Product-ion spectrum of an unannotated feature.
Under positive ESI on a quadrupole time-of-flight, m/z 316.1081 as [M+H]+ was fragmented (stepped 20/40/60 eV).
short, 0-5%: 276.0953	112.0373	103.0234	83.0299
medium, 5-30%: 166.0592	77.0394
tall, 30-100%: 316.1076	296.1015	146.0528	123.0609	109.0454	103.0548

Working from [M+H]+: M = 316.1081 - 1.0073 = 315.1008 Da.
formula_candidates=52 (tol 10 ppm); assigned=C14H13F4N3O; error=+4.3 ppm; rdbe=8
Top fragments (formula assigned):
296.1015 C14H13F3N3O+, loss of hydrogen fluoride (FH)
276.0953 C14H12F2N3O+, loss of F2H2
166.0592 C5H7F3N3+, loss of C9H7FO
146.0528 C5H6F2N3+, loss of C9H8F2O
123.0609 C8H8F+, loss of C6H6F3N3O
109.0454 C7H6F+, loss of C7H8F3N3O; fluorobenzyl
103.0548 C8H7+, loss of C6H7F4N3O
Candidate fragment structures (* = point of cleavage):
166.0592 *Nc1cnn(C)c1C(F)(F)F
123.0609 *CCc1ccccc1F
109.0454 *Cc1ccccc1F
103.0548 *CCc1ccccc1*
Answer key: 3-(2-fluorophenyl)-N-[1-methyl-5-(trifluoromethyl)-1H-pyrazol-4-yl]propanamide (C14H13F4N3O); SMILES Cn1ncc(NC(=O)CCc2ccccc2F)c1C(F)(F)F
